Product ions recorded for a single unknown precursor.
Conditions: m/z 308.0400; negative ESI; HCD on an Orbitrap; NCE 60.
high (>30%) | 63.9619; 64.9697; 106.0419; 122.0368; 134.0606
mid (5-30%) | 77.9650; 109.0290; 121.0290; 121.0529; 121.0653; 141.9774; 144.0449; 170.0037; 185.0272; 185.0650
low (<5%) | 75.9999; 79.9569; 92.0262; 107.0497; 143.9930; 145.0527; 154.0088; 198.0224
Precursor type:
[M-H]-
Neutral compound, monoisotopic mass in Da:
309.0482
Which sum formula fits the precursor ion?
C11H12F2NO5S-
For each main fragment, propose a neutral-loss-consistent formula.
122.0368 C7H6O2-, 121.0653 C8H9O-, 121.0290 C7H5O2-, 107.0497 C7H7O-, 106.0419 C7H6O-, 77.9650 NO2S-, 64.9697 HO2S-, 63.9619 O2S-
m/z 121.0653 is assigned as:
C8H9O-
Which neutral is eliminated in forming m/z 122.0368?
C4H6F2NO3S
State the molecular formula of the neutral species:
C11H13F2NO5S
Compute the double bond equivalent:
5
Groups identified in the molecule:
carboxylic acid, methoxy, sulfonamide, benzene ring
Tentative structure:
COc1ccc(S(=O)(=O)NCC(F)F)c(CC(=O)O)c1
